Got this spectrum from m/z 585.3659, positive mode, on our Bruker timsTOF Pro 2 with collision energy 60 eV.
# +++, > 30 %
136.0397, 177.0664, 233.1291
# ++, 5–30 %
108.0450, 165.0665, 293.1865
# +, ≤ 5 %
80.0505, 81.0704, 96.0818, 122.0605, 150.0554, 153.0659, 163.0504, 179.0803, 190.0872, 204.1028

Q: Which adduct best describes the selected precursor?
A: [2M+H]+
Q: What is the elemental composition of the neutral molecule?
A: C16H24N2O3
Q: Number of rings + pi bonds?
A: 6
Q: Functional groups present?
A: amide; pyridine
Q: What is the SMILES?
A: c1c(C(=O)N2CCCC(OCCC)CC2)ccn(C)c1=O
